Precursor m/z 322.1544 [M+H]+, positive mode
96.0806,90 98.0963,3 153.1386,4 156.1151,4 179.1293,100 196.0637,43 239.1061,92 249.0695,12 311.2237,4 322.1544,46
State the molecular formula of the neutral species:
C14H20ClN7
Can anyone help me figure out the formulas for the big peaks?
239.1061 C11H16ClN4+, 196.0637 C9H11ClN3+, 179.1293 C9H15N4+, 96.0806 C6H10N+
Propose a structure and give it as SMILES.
CN(c1ncc(Cl)cn1)C1CCN(Cc2ncnn2C)CC1
MS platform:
Orbitrap ID-X
Energy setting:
NCE 20%
